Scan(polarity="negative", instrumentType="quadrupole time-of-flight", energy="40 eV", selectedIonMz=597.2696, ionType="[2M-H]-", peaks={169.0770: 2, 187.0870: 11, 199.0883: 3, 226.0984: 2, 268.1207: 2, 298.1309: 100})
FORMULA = C15H17N5O2
RDBE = 10
SMILES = Cc1ccc2[nH]c(C(=O)NCc3nnc(CO)[nH]3)cc2c1C
NAME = N-{[5-(hydroxymethyl)-4H-1,2,4-triazol-3-yl]methyl}-4,5-dimethyl-1H-indole-2-carboxamide
